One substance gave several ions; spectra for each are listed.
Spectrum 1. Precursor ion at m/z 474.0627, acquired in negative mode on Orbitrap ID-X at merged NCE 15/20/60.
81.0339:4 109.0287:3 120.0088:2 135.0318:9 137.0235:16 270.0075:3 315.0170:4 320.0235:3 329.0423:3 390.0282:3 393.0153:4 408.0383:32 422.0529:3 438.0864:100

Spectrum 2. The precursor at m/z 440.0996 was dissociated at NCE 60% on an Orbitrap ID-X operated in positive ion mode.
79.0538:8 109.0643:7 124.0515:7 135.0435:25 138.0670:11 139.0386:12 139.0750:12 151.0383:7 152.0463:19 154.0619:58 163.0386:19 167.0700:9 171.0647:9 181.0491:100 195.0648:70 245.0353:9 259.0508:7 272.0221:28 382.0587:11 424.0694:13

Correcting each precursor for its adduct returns 439.0933 from 474.0627 as [M+Cl]-, 439.0923 from 440.0996 as [M+H]+.
formula: C22H18ClN3O5
fragments: from the [M+H]+ precursor, 272.0221 C13H7ClN3O2+; 195.0648 C10H11O4+; 181.0491 C9H9O4+; 163.0386 C9H7O3+; 135.0435 C8H7O2+
smiles: COc1cc(C(=O)Nc2ccc(Cl)c(-c3nc4ncccc4o3)c2)cc(OC)c1OC
name: N-(4-chloro-3-[1,3]oxazolo[4,5-b]pyridin-2-ylphenyl)-3,4,5-trimethoxybenzamide
